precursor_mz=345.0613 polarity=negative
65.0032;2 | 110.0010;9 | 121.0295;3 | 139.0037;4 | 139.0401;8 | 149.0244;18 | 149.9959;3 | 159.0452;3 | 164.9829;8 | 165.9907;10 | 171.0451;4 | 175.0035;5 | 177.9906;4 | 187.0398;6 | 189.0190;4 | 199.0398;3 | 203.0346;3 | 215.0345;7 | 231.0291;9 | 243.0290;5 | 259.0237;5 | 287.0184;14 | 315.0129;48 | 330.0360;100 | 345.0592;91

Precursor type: [M-H]-. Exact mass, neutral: 346.0689. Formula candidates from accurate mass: C17H14O8 (-0.8 ppm), C10H14N6O6S (-2.8 ppm), C10H16F6O4S (+3.5 ppm), C18H10N4O4 (-4.7 ppm); 62 CHNOPSFCl formulas within 5 ppm. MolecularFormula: C17H14O8. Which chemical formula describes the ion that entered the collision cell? C17H13O8-. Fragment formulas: 315.0129 C15H7O8-; 287.0184 C14H7O7-; 187.0398 C11H7O3-. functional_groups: phenol, methoxy, benzene ring. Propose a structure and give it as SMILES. COc1c(O)cc2oc(-c3ccc(O)c(O)c3)c(OC)c(=O)c2c1O. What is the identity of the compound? Axillarin. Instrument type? Orbitrap ID-X. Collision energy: stepped or merged NCE 20/30/60.
